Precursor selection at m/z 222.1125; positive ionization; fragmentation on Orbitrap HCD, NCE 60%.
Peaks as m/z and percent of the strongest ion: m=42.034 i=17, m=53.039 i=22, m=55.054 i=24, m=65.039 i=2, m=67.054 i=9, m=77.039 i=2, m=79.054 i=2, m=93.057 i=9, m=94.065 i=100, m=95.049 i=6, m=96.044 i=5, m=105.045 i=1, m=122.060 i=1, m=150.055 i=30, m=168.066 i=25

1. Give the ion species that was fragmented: [M+H]+
2. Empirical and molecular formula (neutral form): C12H15NO3
3. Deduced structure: Cc1cc(C)c(C(=O)O)c(OC2CCC2)n1
